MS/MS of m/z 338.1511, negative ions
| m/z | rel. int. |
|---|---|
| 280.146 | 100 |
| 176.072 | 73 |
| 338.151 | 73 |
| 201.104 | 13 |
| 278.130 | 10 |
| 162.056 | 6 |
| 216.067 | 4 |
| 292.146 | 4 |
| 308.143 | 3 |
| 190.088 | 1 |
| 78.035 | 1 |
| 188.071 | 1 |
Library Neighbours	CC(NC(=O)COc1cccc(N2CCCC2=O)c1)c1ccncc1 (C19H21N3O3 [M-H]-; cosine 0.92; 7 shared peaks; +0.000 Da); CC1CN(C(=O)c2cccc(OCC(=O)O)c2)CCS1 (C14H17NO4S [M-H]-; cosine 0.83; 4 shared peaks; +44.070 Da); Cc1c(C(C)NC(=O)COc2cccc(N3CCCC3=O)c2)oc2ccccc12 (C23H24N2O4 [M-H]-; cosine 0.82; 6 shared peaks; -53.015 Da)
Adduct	[M-H]-
Formula	C19H21N3O3
Precursor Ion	C19H20N3O3-
Groups	amide, lactam, benzene ring, pyridine
Name	2-[3-(2-oxopyrrolidin-1-yl)phenoxy]-N-[1-(pyridin-3-yl)ethyl]acetamide
Smiles	CC(NC(=O)COc1cccc(N2CCCC2=O)c1)c1cccnc1
Instrument	Bruker timsTOF Pro 2
Collision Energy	20 eV
Ccs	189.4
